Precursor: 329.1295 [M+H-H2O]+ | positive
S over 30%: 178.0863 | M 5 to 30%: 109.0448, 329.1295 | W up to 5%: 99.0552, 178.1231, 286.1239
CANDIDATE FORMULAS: C18H19FN2O4 (-0.3 ppm), C12H28FN2O2PS2 (+4.1 ppm), C14H28Cl2O5 (+4.1 ppm), C14H26F3O2PS (-4.4 ppm), C10H26N4O5S2 (-4.8 ppm); 43 CHNOPSFCl formulas within 5 ppm
FORMULA: C18H19FN2O4
FRAGMENTS: 178.0863 C10H12NO2+; 109.0448 C7H6F+
RDBE: 10
SMILES: CC(O)(CNC(=O)NCc1ccc(F)cc1)c1ccc2c(c1)OCO2
INSTRUMENT: Orbitrap ID-X
COLLISION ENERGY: NCE 20
